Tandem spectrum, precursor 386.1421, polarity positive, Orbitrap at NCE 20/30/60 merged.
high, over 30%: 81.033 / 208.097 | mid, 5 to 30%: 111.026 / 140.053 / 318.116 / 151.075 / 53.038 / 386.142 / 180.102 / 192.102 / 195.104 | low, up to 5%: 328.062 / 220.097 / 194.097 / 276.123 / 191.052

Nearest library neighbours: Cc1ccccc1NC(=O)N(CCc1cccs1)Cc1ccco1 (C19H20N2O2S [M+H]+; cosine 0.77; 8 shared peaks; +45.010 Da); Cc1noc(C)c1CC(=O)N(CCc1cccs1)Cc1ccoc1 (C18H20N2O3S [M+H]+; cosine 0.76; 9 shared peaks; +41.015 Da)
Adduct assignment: [M+H]+
Formula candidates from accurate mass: C21H23NO4S (+0.1 ppm), C12H25FN5O4PS (-0.2 ppm), C10H19F3N9O2P (-0.8 ppm); 54 CHNOPSFCl formulas within 5 ppm
Formula: C21H23NO4S
Molecular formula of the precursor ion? C21H24NO4S+
Annotate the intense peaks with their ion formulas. 318.116 C17H20NO3S+; 208.097 C11H14NO3+; 140.053 C7H10NS+; 111.026 C6H7S+; 81.033 C5H5O+
Groups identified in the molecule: amide; methoxy; benzene ring; furan; thiophene
Deduced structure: COc1ccc(CC(=O)N(CCc2cccs2)Cc2ccco2)cc1OC
